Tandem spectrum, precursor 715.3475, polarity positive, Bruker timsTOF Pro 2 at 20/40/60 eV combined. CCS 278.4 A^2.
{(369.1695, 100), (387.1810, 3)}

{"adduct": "[2M+Na]+", "formula": "C21H22N4O"}
